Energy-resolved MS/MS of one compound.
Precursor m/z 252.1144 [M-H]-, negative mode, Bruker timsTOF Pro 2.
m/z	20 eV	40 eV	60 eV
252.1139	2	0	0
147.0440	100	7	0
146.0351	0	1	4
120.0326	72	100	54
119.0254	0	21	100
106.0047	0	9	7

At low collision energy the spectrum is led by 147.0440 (C7H5N3O-); at high energy, 119.0254 (C6H3N2O-) takes over.
- Assign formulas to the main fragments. 147.0440 C7H5N3O-; 120.0326 C6H4N2O-; 119.0254 C6H3N2O-
- Elemental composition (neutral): C15H15N3O
- Canonical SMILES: c1cc(C)ccc1CNc1oc(C(=C)C)nc1C#N
- Compound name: 5-{[(4-methylphenyl)methyl]amino}-2-(prop-1-en-2-yl)-1,3-oxazole-4-carbonitrile
